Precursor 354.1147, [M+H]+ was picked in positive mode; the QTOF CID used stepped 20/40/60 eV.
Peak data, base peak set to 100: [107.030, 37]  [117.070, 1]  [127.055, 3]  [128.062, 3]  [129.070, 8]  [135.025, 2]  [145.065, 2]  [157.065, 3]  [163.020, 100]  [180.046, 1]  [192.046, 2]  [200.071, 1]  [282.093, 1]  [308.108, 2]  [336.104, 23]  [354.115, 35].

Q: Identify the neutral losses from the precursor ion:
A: H2O (water) to 336.104
Q: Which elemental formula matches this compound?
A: C20H16FNO4
Q: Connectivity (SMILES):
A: c1ccc(F)c2oc(C(=O)N3CC(C(=O)O)C(c4ccccc4)C3)cc12
